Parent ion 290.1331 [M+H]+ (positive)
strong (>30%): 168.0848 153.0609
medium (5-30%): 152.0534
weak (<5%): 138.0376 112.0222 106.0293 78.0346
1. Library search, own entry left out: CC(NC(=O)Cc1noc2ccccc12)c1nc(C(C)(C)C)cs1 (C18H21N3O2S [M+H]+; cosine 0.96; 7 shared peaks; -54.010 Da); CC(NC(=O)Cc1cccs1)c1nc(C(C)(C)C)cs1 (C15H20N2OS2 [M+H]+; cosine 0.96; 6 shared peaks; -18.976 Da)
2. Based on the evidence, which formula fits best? C15H19N3OS
3. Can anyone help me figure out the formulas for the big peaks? 168.0848 C9H14NS+; 153.0609 C8H11NS+; 152.0534 C8H10NS+; 138.0376 C7H8NS+; 112.0222 C5H6NS+
4. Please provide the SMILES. CC(NC(=O)c1ccccn1)c1nc(C(C)(C)C)cs1
5. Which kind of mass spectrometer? Bruker timsTOF Pro 2
6. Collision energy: 40 eV
